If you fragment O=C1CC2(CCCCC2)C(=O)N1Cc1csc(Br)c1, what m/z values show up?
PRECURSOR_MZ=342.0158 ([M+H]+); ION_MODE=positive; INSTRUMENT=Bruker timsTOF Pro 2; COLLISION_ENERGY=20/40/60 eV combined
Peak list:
67.0542:4 / 69.9872:3 / 81.0700:3 / 94.9947:4 / 95.0856:19 / 96.0029:38 / 109.0651:4 / 109.1015:12 / 123.0807:7 / 124.1127:3 / 152.1074:25 / 174.9217:100 / 180.1026:60 / 342.0146:10
Ion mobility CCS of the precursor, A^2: 167.4
